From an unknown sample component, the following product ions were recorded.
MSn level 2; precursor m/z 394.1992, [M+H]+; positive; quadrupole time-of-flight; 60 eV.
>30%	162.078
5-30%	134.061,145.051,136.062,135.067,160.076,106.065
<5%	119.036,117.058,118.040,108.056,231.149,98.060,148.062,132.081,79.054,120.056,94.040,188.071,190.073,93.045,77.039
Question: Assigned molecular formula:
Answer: C20H23N7O2
Question: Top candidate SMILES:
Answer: Cc1cc(C(=O)N2CCCC2)ccc1NC(=O)C(C)n1cnc2c(N)ncnc21
